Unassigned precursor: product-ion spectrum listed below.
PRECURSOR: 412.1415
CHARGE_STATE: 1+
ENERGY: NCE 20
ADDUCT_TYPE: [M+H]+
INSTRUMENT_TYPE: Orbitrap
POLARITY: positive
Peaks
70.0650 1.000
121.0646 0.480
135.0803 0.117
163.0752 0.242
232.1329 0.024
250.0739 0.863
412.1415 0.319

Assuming [M+H]+, what neutral mass results? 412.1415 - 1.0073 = 411.1342 Da.
Formula: C22H22ClN3O3, -1.8 ppm, RDBE 13 (one of 78 candidates at 5 ppm).
Here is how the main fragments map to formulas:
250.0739 C12H13ClN3O+, loss of C10H10O2
163.0752 C10H11O2+, loss of C12H12ClN3O
135.0803 C9H11O+, loss of C13H12ClN3O2
121.0646 C8H9O+, loss of C14H14ClN3O2
70.0650 C4H8N+, loss of C18H15ClN2O3; pyrrolinium (proline/pyrrolidine immonium)
Assign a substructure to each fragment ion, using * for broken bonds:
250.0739 *N1CCCC1c1nc(-c2cccc(Cl)c2)no1
163.0752 *C(=O)CCc1ccccc1OC
135.0803 *CCc1ccccc1OC
121.0646 *Cc1ccccc1OC
Everything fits 1-{2-[3-(3-CHLOROPHENYL)-1,2,4-OXADIAZOL-5-YL]PYRROLIDIN-1-YL}-3-(2-METHOXYPHENYL)PROPAN-1-ONE, C22H22ClN3O3, SMILES n1oc(C2CCCN2C(=O)CCc2ccccc2OC)nc1-c1cccc(Cl)c1.
